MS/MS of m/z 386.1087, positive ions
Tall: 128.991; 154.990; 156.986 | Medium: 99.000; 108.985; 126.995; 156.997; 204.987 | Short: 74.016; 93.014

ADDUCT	[M+H]+
CANDIDATE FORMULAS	C19H20N3O2PS (+0.1 ppm), C17H18ClF2N3O3 (+2.5 ppm), C11H19ClF2N7O2P (+5.1 ppm), C12H15N7O8 (+8.3 ppm); 146 CHNOPSFCl formulas within 10 ppm
FORMULA	C17H18ClF2N3O3
SMILES	n1oc(C(NC(=O)c2cc(Cl)ccc2OC(F)F)C(C)C)nc1C1CC1
INSTRUMENT	Bruker timsTOF Pro 2
COLLISION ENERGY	60 eV
CCS	186.0
